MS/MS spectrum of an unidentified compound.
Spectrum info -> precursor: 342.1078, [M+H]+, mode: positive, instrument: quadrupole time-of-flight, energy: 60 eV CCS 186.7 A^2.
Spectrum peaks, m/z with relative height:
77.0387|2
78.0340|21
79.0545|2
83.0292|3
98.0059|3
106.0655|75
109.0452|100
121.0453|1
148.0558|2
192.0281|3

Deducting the [M+H]+ adduct from the precursor gives 342.1078 - 1.0073 = 341.1005 Da.
Mass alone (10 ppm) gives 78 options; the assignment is C18H16FN3OS, error +2.1 ppm, RDBE 12.
Annotated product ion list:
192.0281 C10H7FNS+, loss of C8H10N2O
109.0452 C7H6F+, loss of C11H11N3OS; fluorobenzyl
106.0655 C7H8N+, loss of C11H9FN2OS
78.0340 C5H4N+, loss of C13H13FN2OS
Rough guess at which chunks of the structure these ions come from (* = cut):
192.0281 *c1cnc(Cc2ccc(F)cc2)s1
109.0452 *Cc1ccc(F)cc1
106.0655 *CCc1ccccn1
78.0340 *c1ccccn1
Confirmed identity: 2-[(4-fluorophenyl)methyl]-N-[2-(pyridin-2-yl)ethyl]-1,3-thiazole-5-carboxamide, C18H16FN3OS, O=C(NCCc1ccccn1)c1cnc(Cc2ccc(F)cc2)s1
